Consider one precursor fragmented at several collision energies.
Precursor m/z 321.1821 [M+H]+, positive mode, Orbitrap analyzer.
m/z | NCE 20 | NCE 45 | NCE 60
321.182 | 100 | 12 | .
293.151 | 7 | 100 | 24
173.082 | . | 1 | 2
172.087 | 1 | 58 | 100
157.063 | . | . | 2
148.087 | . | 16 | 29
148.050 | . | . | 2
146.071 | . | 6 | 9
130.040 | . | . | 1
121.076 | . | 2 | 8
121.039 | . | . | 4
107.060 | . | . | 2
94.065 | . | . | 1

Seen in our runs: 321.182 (C18H21N6+) tops the low-energy scan, 172.087 (C10H10N3+) tops the high-energy scan.
formula: C18H20N6
smiles: N#Cc1cccc(N2CCN(c3cc(C4CCC4)ncn3)CC2)n1
